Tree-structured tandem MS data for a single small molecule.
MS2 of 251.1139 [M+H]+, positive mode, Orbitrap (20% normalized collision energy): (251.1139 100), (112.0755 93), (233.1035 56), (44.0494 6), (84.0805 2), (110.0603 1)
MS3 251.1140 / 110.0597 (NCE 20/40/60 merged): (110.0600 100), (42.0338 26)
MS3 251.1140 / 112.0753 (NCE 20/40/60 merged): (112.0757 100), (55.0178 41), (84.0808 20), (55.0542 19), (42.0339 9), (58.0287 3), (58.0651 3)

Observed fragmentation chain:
C11H15N4O3+, minus C5H7N3O2 gives C6H8NO+
C11H15N4O3+, minus C5H5N3O2 gives C6H10NO+
Q: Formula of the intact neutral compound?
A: C11H14N4O3
Q: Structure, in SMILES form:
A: CN1CCC(CNC(=O)c2cc(=O)[nH]cn2)C1=O
